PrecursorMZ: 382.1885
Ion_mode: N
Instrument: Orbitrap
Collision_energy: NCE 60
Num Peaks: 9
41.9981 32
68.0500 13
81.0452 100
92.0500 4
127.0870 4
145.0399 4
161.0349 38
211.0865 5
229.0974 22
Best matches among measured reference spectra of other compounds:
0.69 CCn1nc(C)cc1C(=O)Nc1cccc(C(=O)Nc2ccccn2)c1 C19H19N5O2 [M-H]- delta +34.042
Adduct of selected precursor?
[M-H]-
Mass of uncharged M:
383.1957
Formula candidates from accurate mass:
C20H25N5O3 (+0.1 ppm), C12H27ClFN9O2 (-0.7 ppm), C16H29F3N3O2P (+2.2 ppm), C15H26ClN9O (+2.3 ppm); 26 CHNOPSFCl formulas within 5 ppm
Best-fit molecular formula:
C20H25N5O3
Formula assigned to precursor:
C20H24N5O3-
What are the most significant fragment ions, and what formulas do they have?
229.0974 C13H13N2O2-, 161.0349 C8H5N2O2-, 92.0500 C6H6N-, 81.0452 C4H5N2-, 68.0500 C4H6N-, 41.9981 CNO-
Write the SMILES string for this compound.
CCn1nc(C)cc1C(=O)Nc1ccccc1C(=O)N1CCC(C(N)=O)CC1
